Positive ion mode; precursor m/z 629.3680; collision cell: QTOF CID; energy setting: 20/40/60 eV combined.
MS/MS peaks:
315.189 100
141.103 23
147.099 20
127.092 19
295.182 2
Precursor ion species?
[2M+H]+
Write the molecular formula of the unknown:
C16H24F2N2O2
Please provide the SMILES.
CCC1(C(=O)N2CCCC3C(=O)NCC32)CCC(F)(F)CC1
